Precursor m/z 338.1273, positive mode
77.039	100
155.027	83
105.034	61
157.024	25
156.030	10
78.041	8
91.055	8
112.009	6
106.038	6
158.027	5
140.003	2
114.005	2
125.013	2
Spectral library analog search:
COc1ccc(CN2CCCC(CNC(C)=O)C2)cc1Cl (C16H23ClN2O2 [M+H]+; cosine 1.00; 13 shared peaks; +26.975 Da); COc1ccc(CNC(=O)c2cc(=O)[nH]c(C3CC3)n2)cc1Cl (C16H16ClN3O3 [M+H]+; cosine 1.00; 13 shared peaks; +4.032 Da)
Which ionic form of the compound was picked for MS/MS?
[M+H]+
Theoretical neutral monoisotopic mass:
337.1193
Suggest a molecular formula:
C16H20ClN3O3
What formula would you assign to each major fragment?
155.027 C8H8ClO+; 105.034 C7H5O+; 77.039 C6H5+
Key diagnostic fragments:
91.055 = benzyl/tropylium; 77.039 = phenyl
Substructures:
methoxy, secondary amine, benzene ring, pyrazole, aryl chloride
Which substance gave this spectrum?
(3S,4S)-N-[(3-chloro-4-methoxyphenyl)methyl]-4-[(1-methyl-1H-pyrazol-4-yl)oxy]oxolan-3-amine
Identify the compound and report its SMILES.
N(Cc1ccc(OC)c(Cl)c1)C1COCC1Oc1cnn(C)c1
MS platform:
Bruker timsTOF Pro 2
Collision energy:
60 eV
CCS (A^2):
178.9
